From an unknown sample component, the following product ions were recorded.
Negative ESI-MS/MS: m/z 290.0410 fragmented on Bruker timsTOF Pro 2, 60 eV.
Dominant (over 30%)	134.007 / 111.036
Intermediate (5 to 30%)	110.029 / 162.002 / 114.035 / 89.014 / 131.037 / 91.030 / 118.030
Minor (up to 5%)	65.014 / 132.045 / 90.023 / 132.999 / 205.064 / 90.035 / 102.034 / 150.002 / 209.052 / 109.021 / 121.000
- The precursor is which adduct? [M-H]-
- Exact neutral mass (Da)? 291.0478
- PRECURSOR_FORMULA: C13H9FN3O2S-
- Main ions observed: 162.002 C8H4NOS-, 134.007 C7H4NS-, 111.036 C5H4FN2-
- Give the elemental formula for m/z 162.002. C8H4NOS-
- Assign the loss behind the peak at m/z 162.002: C5H5FN2O
- Deduce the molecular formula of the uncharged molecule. C13H10FN3O2S
- Count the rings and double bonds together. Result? 10
- What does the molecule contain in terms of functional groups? aniline nitrogen; nitrile; sulfonamide; benzene ring; pyridine; aryl fluoride
- Resolved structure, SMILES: Cc1ccc(C#N)cc1S(=O)(=O)Nc1ccncc1F
